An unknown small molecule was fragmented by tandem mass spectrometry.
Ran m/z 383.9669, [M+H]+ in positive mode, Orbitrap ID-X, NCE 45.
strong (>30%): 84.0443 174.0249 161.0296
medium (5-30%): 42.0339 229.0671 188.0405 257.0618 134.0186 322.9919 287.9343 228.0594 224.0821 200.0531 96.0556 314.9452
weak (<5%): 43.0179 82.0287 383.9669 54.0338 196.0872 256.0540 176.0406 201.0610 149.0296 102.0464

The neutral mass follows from [M+H]+ as 383.9669 - 1.0073 = 382.9596 Da.
The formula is C13H10IN3OS (+1.8 ppm, RDBE 10).
Working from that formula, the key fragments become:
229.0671 C12H11N3S+, loss of CIO
174.0249 C9H6N2S+, loss of C4H5INO
161.0296 C9H7NS+, loss of C4H4IN2O
84.0443 C4H6NO+, loss of C9H5IN2S
42.0339 C2H4N+, loss of C11H7IN2OS
Putative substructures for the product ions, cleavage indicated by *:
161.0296 *c1ccc(-c2csc(*)n2)cc1
84.0443 *N=C(C)CC(*)=O
Which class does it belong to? Thiazoles
So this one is 2-[4-(4-Iodo-phenyl)-thiazol-2-yl]-5-methyl-2,4-dihydro-pyrazol-3-one, C13H10IN3OS, with SMILES C1(C)=NN(c2nc(-c3ccc(I)cc3)cs2)C(=O)C1.
Some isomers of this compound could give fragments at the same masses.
